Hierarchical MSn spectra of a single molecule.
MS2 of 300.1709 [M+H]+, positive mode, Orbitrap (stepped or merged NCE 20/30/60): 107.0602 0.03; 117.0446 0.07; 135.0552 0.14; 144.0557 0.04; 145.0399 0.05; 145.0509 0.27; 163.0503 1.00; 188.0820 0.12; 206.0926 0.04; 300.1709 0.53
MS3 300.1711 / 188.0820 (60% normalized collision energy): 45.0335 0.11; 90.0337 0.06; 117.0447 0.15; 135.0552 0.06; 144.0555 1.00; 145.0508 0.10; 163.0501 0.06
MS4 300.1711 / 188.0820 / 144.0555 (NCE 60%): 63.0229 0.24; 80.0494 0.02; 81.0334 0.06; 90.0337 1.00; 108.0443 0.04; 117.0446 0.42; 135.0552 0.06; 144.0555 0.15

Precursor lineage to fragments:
C17H22N3O2+, minus C7H12O gives C10H10N3O+, minus C2H4O gives C8H6N3+
formula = C17H21N3O2
smiles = O=C(c1cccc2[nH]cnc12)N1CCOCC2(CCCC2)C1
